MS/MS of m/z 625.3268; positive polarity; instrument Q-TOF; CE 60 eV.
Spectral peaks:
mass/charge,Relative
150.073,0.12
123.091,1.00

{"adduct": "[2M+H]+", "neutral_mass": "312.1586", "formula": "C17H20N4O2", "fragments": "123.091 C7H11N2+", "rdbe": "10", "groups": "methoxy, benzene ring, pyrazole", "smiles": "COc1ccccc1-c1noc(CC(C)c2c(C)n[nH]c2C)n1"}
